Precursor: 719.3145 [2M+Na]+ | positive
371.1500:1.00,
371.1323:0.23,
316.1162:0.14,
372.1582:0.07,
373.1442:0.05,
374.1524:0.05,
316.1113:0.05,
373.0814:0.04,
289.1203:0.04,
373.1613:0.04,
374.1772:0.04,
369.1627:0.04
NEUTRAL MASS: 348.1620
FORMULA: C17H24N4O2S
FRAGMENTS: 316.1113 C16H18N3O2S+
GROUPS: tertiary amine; urea; piperazine; thiophene
SMILES: CCc1noc(C)c1NC(=O)N1CCN(C(C)c2ccsc2)CC1
NAME: N-(3-ethyl-5-methyl-1,2-oxazol-4-yl)-4-[1-(thiophen-3-yl)ethyl]piperazine-1-carboxamide
INSTRUMENT: Bruker timsTOF Pro 2
COLLISION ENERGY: stepped 20/40/60 eV
CCS: 282.0
